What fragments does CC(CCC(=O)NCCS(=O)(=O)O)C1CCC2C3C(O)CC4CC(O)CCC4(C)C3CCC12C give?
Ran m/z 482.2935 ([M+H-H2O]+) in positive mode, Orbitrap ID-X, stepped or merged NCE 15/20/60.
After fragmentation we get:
above 30% of base peak: 93.0695	107.0853	126.0216	133.1009	464.2834 | 5-30%: 81.0695	95.0851	105.0695	119.0846	121.1008	208.0639	339.2674
